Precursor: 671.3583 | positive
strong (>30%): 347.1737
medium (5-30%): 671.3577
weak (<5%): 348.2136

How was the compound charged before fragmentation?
[2M+Na]+
Write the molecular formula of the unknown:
C20H24N2O2
Fragmentation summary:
347.1737 C20H24N2NaO2+
What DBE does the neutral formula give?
10
MS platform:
Bruker timsTOF Pro 2
CE:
20/40/60 eV combined
CCS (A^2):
269.9
